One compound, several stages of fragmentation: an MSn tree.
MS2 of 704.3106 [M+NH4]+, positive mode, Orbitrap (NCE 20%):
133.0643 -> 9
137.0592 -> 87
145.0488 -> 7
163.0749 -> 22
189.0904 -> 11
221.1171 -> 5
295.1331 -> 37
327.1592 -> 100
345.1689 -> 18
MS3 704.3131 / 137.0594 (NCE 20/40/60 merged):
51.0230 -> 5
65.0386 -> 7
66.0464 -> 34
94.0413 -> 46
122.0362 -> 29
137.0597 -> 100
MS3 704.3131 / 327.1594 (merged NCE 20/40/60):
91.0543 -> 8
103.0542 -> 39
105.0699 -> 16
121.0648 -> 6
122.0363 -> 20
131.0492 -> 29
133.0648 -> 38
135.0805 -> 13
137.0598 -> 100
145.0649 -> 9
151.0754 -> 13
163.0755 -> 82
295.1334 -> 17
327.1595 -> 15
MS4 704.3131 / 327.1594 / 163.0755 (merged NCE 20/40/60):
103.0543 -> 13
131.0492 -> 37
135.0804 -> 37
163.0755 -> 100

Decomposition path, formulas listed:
C32H50NO16+, minus C24H41NO14 gives C8H9O2+
C32H50NO16+, minus C12H27NO12 gives C20H23O4+, minus C10H12O2 gives C10H11O2+
1. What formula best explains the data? C32H46O16
2. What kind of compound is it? Lignans, neolignans and related compounds > Lignan glycosides
3. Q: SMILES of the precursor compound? COc1cc(CC(COC2OC(CO)C(O)C(O)C2O)C(COC2OC(CO)C(O)C(O)C2O)Cc2ccc(O)c(OC)c2)ccc1O
4. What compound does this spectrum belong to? Secoisolariciresinol diglucoside
5. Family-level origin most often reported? Linaceae
